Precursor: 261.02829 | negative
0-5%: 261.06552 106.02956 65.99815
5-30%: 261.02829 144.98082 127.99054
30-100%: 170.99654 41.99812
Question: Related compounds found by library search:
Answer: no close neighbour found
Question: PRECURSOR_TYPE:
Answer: [M-H]-
Question: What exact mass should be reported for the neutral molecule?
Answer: 262.0356
Question: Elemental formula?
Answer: C9H11ClN2O5
Question: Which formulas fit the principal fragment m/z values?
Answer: 170.99654 C6H4ClN2O2-; 144.98082 C4H2ClN2O2-; 41.99812 CNO-
Question: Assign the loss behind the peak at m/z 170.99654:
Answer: C3H6O3
Question: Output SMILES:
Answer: O=c1[nH]c(=O)n(C2CC(O)C(CO)O2)cc1Cl
Question: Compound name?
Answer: 5-Chloro-2'-deoxyuridine
Question: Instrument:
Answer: Orbitrap ID-X
Question: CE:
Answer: NCE 30
